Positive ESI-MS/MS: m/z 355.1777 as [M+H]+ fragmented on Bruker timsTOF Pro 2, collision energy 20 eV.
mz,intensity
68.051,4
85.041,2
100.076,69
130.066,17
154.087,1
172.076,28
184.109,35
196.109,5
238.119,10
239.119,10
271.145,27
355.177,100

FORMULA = C19H22N4O3
SMILES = COC1CC(c2nnc(C)o2)N(C(=O)CCn2ccc3ccccc32)C1
